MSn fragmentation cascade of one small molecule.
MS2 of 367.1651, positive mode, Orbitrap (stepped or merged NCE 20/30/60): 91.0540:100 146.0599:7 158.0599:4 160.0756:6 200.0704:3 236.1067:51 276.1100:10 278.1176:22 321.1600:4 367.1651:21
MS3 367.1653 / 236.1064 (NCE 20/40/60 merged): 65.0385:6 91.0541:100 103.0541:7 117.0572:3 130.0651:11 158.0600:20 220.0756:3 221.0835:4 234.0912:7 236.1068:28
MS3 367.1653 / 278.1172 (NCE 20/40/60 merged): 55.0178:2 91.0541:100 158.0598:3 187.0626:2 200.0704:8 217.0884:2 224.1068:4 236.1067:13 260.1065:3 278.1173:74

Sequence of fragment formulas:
C21H23N2O4+, minus C5H9NO3 gives C16H14NO+
C21H23N2O4+, minus C3H7NO2 gives C18H16NO2+
Adduct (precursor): [M+H]+
Determine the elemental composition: C21H22N2O4
Chemical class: Organic acids and derivatives > Carboxylic acids and derivatives > Amino acids, peptides, and analogues
Propose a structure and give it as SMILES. CC(NC(=O)CCn1ccc2ccc(OCc3ccccc3)cc21)C(=O)O
